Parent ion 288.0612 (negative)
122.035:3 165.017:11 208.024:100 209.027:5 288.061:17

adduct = [M-H]-
candidate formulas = C14H12FN3OS (-0.1 ppm), C17H11N3S (+3.8 ppm), C9H7N9O3 (+4.5 ppm), C10H12FN3O6 (-8.8 ppm), C9H18F2NO3PS (-9.8 ppm); 41 CHNOPSFCl formulas within 10 ppm
formula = C14H12FN3OS
smiles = Cc1c(C(=O)NCc2ncc[nH]2)sc2cccc(F)c12
instrument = Bruker timsTOF Pro 2
collision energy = 20 eV
ccs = 164.0
